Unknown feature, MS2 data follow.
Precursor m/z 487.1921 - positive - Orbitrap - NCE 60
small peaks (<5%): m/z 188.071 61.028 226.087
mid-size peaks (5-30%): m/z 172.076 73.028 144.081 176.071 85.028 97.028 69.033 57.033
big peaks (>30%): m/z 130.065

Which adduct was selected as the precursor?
[M+NH4]+
Neutral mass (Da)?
469.1584
Composition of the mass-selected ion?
C21H31N2O11+
What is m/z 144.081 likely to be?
C10H10N+
Q: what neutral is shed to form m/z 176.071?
C11H21NO9
Based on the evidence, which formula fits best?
C21H27NO11
Likely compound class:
Indolyl carboxylic acids and derivatives
Annotated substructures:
carboxylic acid, alcohol, glycoside, benzene ring, indole
Translate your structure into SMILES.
O=C(O)Cc1cn(C2OCC(O)C(O)C2OC2OC(CO)C(O)C(O)C2O)c2ccccc12
